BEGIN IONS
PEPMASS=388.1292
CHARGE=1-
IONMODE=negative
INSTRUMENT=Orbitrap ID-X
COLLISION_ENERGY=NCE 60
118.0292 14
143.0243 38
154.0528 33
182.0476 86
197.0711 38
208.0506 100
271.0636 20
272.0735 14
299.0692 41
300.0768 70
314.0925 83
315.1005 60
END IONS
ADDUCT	[M-H]-
FORMULA	C22H19N3O4
SMILES	COc1cccc(-c2cc(C(=O)O)c3c(-c4ccc(OCC)cc4)[nH]nc3n2)c1
